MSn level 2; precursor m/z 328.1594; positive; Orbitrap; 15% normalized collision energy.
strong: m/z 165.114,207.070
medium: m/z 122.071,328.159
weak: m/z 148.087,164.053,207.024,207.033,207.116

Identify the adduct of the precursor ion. [M+H]+
Neutral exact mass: 327.1518
Composition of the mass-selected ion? C17H22N5S+
Identify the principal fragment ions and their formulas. 207.070 C9H11N4S+; 165.114 C8H13N4+; 122.071 C6H8N3+
Label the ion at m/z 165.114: C8H13N4+
Identify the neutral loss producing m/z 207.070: C8H11N
From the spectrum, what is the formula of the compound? C17H21N5S
Unsaturation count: 10
Which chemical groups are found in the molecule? aniline nitrogen; benzene ring; piperazine; pyrimidine
Structure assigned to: N-(3,5-dimethylphenyl)-4-(2-pyrimidinyl)-1-piperazinecarbothioamide
Structure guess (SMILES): Cc1cc(C)cc(NC(=S)N2CCN(c3ncccn3)CC2)c1
